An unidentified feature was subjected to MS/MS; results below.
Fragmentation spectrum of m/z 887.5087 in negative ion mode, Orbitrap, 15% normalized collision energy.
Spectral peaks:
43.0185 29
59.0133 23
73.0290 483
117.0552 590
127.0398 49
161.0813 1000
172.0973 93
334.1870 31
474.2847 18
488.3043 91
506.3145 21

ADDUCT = [M+HCOO]-
FORMULA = C43H74N2O14
SMILES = COC1C(O)CC(=O)OC(C)CC=CC=CC(OC2CCC(N(C)C)C(C)O2)C(C)CC(CC=O)C1OC1OC(C)C(OC2CC(C)(O)C(O)C(C)O2)C(N(C)C)C1O
NAME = Spiramycin
